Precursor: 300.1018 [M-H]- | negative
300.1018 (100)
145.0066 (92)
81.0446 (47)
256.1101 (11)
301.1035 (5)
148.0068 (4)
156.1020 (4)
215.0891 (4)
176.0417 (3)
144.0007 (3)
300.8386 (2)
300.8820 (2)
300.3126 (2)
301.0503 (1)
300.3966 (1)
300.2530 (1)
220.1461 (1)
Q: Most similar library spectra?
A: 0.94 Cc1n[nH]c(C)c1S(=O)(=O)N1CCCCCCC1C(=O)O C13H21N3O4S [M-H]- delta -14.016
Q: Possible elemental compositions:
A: C13H12FN7O (+1.1 ppm), C12H19N3O4S (-1.8 ppm), C12H22ClF2NOS (+4.0 ppm), C14H21Cl2N3 (-7.2 ppm); 40 CHNOPSFCl formulas within 10 ppm
Q: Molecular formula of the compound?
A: C12H19N3O4S
Q: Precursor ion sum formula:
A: C12H18N3O4S-
Q: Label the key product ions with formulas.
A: 256.1101 C11H18N3O2S-, 156.1020 C8H14NO2-, 148.0068 C4H6NO3S-, 145.0066 C4H5N2O2S-, 81.0446 C4H5N2-
Q: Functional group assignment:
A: carboxylic acid, sulfonamide, pyrazole
Q: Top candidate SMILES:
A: Cc1[nH]ncc1S(=O)(=O)N1CCCCCCC1C(=O)O
Q: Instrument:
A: Bruker timsTOF Pro 2
Q: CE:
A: 20/40/60 eV combined
Q: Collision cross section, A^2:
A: 181.1
